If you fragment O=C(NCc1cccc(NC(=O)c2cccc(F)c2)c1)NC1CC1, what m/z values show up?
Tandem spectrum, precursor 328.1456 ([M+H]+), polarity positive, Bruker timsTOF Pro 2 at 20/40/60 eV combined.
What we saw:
228.083 (100), 132.045 (74), 123.025 (66), 95.029 (38), 146.072 (15), 77.039 (12), 210.072 (9), 245.108 (7), 165.070 (6), 183.059 (6), 271.085 (4), 206.101 (3), 104.052 (3), 152.061 (3), 227.070 (3), 229.091 (3)
